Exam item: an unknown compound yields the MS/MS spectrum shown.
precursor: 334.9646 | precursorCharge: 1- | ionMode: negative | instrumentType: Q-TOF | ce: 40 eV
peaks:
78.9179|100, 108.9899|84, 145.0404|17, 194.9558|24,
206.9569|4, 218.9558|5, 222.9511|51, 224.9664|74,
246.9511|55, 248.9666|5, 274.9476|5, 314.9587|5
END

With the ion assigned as [M-H]-, the free molecule has mass 334.9646 + 1.0073 = 335.9719.
Elemental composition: C11H8BrF3N2O2, -0.7 ppm, RDBE 7.
Formulas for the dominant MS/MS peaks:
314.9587 C11H6BrF2N2O2-, loss of hydrogen fluoride (FH)
246.9511 C10H4BrN2O-, loss of CH3F3O
224.9664 C8H6BrN2O-, loss of C3HF3O
222.9511 C8H4BrN2O-, loss of C3H3F3O
218.9558 C9H4BrN2-, loss of C2H3F3O2
194.9558 C7H4BrN2-, loss of C4H3F3O2
145.0404 C8H5N2O-, loss of C3H2BrF3O
108.9899 C3F3O-, loss of C8H7BrN2O
78.9179 Br-, loss of C11H7F3N2O2; bromide
The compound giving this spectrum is 6-bromo-4-(3,3,3-trifluoropropanoyl)-1,2,3,4-tetrahydroquinoxalin-2-one, C11H8BrF3N2O2, SMILES c1cc(Br)cc2c1NC(=O)CN2C(=O)CC(F)(F)F.
